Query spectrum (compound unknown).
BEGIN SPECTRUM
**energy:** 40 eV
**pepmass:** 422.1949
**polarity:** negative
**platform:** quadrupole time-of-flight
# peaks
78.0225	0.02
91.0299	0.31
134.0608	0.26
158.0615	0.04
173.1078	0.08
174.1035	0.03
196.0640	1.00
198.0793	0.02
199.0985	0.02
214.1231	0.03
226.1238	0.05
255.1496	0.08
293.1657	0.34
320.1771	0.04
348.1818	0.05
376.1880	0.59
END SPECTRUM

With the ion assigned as [M+HCOO]-, the free molecule has mass 422.1949 - 44.9982 = 377.1967.
Even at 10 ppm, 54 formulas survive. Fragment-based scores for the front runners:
C20H23N7O +0.8 ppm, 100%
C17H24FN7O2 -2.3 ppm, 100%
C12H27N9O3S +2.5 ppm, 98%
C18H28N5O2P -3.6 ppm, 100%
C14H25F2N7O3 -5.3 ppm, 97%
Rather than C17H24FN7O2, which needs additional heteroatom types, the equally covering C20H23N7O is selected (+0.8 ppm, RDBE 13).
Diagnostic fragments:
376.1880 C20H22N7O-, loss of formic acid from the adduct (CH2O2)
255.1496 C16H19N2O-, loss of C5H5N5O2
226.1238 C15H16NO-, loss of C6H8N6O2
196.0640 C10H6N5-, loss of C11H18N2O3
158.0615 C10H8NO-, loss of C11H16N6O2
134.0608 C8H8NO-, loss of C13H16N6O2
Matched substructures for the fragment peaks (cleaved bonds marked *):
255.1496 *N1CC2CCCC2(CNC(=O)c2cccc(C)c2)C1
134.0608 *NC(=O)c1cccc(C)c1
ID: Cc1cccc(C(=O)NCC23CCCC2CN(c2ccc4nnnn4n2)C3)c1  FORMULA: C20H23N7O
